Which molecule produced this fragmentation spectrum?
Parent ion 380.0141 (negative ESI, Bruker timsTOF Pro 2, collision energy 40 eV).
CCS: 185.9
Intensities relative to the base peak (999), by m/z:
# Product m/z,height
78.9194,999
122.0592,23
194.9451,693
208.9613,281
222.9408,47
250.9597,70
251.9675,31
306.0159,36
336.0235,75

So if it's [M-H]-, the molecule itself is 380.0141 + 1.0073 = 381.0214 Da.
The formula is C16H16BrNO5 (+0.5 ppm, RDBE 9).
Formulas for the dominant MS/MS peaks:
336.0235 C15H15BrNO3-, loss of carbon dioxide (CO2)
306.0159 C14H13BrNO2-, loss of C2H2O3
251.9675 C10H7BrNO2-, loss of C6H8O3
222.9408 C9H4BrO2-, loss of C7H11NO3
194.9451 C8H4BrO-, loss of C8H11NO4
78.9194 Br-, loss of C16H15NO5; bromide
Proposed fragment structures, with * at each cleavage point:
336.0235 *CN(C(=O)c1cc2cc(Br)ccc2o1)C1CCOCC1
251.9675 *CN(*)C(=O)c1cc2cc(Br)ccc2o1
222.9408 *C(=O)c1cc2cc(Br)ccc2o1
194.9451 *c1cc2cc(Br)ccc2o1
Assigned: 2-[1-(5-bromo-1-benzofuran-2-yl)-N-(oxan-4-yl)formamido]acetic acid / C16H16BrNO5 / O=C(O)CN(C(=O)c1cc2cc(Br)ccc2o1)C1CCOCC1
